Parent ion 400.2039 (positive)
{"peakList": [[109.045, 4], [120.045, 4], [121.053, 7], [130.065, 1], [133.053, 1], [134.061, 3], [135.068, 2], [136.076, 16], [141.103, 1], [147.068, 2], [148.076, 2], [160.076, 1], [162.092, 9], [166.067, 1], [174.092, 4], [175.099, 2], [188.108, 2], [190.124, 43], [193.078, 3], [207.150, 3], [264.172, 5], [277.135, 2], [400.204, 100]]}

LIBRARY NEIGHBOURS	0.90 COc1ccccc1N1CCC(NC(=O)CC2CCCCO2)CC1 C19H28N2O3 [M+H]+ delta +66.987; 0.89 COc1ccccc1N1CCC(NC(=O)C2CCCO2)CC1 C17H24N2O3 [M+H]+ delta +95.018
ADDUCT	[M+H]+
FORMULA	C22H26FN3O3
FRAGMENTS	136.076 C8H10NO+; 109.045 C7H6F+
SMILES	COc1ccccc1N1CCC(NC(=O)CNC(=O)Cc2cccc(F)c2)CC1
INSTRUMENT	Bruker timsTOF Pro 2
COLLISION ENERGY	20/40/60 eV combined
CCS	193.1
